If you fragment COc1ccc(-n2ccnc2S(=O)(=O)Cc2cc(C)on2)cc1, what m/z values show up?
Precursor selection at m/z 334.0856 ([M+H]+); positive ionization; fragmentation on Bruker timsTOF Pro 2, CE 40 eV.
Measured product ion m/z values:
159.056 / 100% [C9H7N2O+]
174.079 / 74% [C10H10N2O+]
187.088 / 68%
175.087 / 63% [C10H11N2O+]
162.056 / 63%
160.067 / 54%
147.068 / 46%
96.045 / 36% [C5H6NO+]
226.099 / 26%
150.025 / 25%
132.045 / 25%
131.061 / 24% [C8H7N2+]
178.020 / 23% [C8H6N2OS+]
173.072 / 22% [C10H9N2O+]
146.061 / 17%
134.061 / 17%
227.106 / 15%
114.092 / 15%
